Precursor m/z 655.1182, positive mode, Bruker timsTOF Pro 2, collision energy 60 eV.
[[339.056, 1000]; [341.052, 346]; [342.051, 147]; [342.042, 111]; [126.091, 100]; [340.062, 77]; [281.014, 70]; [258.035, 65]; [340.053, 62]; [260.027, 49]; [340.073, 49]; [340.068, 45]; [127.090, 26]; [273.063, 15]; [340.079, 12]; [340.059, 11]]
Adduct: [2M+Na]+
Neutral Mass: 316.0648
Formula: C13H17ClN2O3S
Fragments: 258.035 C11H13ClNO2S+; 126.091 C7H12NO+
Smiles: CNC(=O)C1(NS(=O)(=O)c2ccccc2Cl)CCCC1
